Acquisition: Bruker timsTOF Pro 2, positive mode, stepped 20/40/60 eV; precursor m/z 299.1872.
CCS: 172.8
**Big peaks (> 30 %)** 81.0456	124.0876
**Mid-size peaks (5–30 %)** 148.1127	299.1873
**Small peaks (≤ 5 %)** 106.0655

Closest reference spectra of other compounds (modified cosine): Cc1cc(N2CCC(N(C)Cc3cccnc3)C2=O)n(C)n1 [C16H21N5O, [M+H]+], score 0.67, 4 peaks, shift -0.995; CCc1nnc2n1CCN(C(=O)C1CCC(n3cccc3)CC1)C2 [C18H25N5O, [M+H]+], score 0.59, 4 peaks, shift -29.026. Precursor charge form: [M+H]+. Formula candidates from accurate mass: C17H22N4O (+1.9 ppm), C13H27FO6 (+2.5 ppm), C9H26N6O3S (+4.1 ppm), C10H19FN10 (+7.1 ppm), C10H27N4O4P (+9.8 ppm); 18 CHNOPSFCl formulas within 10 ppm. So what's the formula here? C17H22N4O. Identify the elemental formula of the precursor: C17H23N4O+. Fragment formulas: 148.1127 C10H14N+; 124.0876 C6H10N3+; 81.0456 C4H5N2+. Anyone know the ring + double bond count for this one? 9. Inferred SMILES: CC1CCc2ccccc2N1C(=O)CN(C)Cc1cc[nH]n1. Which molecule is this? 1-(2-methyl-1,2,3,4-tetrahydroquinolin-1-yl)-2-{methyl[(1H-pyrazol-3-yl)methyl]amino}ethan-1-one.
